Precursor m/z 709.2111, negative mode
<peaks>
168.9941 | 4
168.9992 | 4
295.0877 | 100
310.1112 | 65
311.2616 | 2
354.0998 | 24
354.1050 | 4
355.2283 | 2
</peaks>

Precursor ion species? [2M-H]-. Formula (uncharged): C16H21NO6S. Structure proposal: COc1ccc(CC(=O)O)cc1S(=O)(=O)N1CCC2(CCO2)CC1. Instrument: Bruker timsTOF Pro 2. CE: 20/40/60 eV combined. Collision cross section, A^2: 247.5.
